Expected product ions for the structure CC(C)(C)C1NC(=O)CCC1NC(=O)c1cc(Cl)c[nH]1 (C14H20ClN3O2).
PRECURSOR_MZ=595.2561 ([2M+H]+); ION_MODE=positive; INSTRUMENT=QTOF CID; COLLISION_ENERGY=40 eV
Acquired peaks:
{"mz_values": [84.045,98.061,101.071,127.990,154.123,171.150,197.129,281.106,298.132], "intensity_values": [27,29,35,31,67,658,31,49,999]}
Ion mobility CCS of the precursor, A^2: 237.7
